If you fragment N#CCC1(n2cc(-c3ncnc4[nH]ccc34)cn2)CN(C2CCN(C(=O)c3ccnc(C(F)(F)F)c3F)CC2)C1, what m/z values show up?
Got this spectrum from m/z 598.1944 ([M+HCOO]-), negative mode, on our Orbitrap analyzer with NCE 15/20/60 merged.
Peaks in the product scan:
157.0516:55 184.0623:100 552.1870:82
